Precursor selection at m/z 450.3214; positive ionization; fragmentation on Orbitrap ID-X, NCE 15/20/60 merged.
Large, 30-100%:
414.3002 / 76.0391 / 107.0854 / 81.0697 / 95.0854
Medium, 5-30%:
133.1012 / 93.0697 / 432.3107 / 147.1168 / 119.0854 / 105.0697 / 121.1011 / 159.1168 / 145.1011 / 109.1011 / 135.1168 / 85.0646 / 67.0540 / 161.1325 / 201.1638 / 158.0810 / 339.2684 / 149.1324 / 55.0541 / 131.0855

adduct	[M+H]+
candidate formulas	C26H43NO5 (0.0 ppm), C27H47NS2 (-1.9 ppm), C19H40FN7O4 (+3.4 ppm); 14 CHNOPSFCl formulas within 5 ppm
formula	C26H43NO5
fragments	432.3107 C26H42NO4+, 414.3002 C26H40NO3+, 133.1012 C10H13+, 107.0854 C8H11+, 95.0854 C7H11+, 93.0697 C7H9+, 81.0697 C6H9+, 76.0391 C2H6NO2+
class	Bile acids, alcohols and derivatives
np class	Terpenoids / Steroids
smiles	CC(CCC(=O)NCC(=O)O)C1CCC2C3C(O)CC4CC(O)CCC4(C)C3CCC12C
main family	Hominidae
